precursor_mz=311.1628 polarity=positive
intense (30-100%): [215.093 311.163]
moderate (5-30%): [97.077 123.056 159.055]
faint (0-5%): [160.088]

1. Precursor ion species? [M+H]+
2. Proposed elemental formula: C16H18N6O
3. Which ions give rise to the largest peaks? 215.093 C11H11N4O+; 123.056 C6H7N2O+; 97.077 C5H9N2+
4. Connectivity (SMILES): c1c(C)nn(C)c1C(=O)Nc1cccc(-c2nnc(C)n2C)c1
5. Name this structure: N-[3-(4,5-dimethyl-4H-1,2,4-triazol-3-yl)phenyl]-1,3-dimethyl-1H-pyrazole-5-carboxamide
6. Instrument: Bruker timsTOF Pro 2
7. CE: 20/40/60 eV combined
8. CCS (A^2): 183.8
